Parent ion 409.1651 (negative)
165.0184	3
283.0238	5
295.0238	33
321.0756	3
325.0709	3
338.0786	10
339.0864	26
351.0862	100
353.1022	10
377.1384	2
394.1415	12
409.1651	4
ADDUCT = [M-H]-
NEUTRAL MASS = 410.1729
CANDIDATE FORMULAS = C10H20F6N10O (-0.5 ppm), C24H26O6 (-1.4 ppm), C12H24ClF5N8 (-2.2 ppm), C20H23ClN8 (-2.5 ppm), C15H31ClF3N2O3P (+2.6 ppm); 68 CHNOPSFCl formulas within 5 ppm
FORMULA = C24H26O6
PRECURSOR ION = C24H25O6-
FRAGMENTS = 394.1415 C23H22O6-, 353.1022 C20H17O6-, 351.0862 C20H15O6-, 339.0864 C19H15O6-, 338.0786 C19H14O6-, 283.0238 C15H7O6-
SMILES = COc1c(O)cc2oc3cc(O)c4c(c3c(=O)c2c1CC=C(C)C)OC(C)(C)CC4
NAME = 1-Isomangostin
INSTRUMENT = Orbitrap ID-X
COLLISION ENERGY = NCE 45
